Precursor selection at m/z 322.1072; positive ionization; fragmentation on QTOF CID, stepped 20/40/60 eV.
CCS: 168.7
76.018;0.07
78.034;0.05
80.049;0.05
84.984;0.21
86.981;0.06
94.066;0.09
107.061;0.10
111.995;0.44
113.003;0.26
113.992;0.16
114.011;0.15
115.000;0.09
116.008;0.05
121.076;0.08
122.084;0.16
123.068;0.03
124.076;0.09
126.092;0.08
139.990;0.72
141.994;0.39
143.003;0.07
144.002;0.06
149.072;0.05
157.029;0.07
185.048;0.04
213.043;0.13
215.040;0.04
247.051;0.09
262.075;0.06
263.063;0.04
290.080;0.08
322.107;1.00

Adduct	[M+H]+
Formula	C14H16ClN5O2
Smiles	COC1CN(C(=O)c2ccncc2Cl)CC1c1cn(C)nn1
